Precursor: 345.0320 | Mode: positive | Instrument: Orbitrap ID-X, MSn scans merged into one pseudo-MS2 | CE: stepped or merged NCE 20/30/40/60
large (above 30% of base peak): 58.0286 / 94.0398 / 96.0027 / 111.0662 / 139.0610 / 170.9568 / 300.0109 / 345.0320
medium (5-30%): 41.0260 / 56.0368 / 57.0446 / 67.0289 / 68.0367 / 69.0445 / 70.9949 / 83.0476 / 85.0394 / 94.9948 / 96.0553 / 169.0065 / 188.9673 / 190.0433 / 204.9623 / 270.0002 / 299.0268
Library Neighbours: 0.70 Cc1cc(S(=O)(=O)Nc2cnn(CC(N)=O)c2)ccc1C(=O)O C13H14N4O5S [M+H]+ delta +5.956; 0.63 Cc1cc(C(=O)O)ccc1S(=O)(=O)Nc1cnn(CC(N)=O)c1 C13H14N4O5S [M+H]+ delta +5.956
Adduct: [M+H]+
Formula: C11H12N4O5S2
Precursor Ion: C11H13N4O5S2+
Neutral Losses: CH3NO (formamide (or NH3 + CO)) to 300.0109
Smiles: OC(=O)c1sc(S(=O)(=O)Nc2cnn(CC(N)=O)c2)cc1C
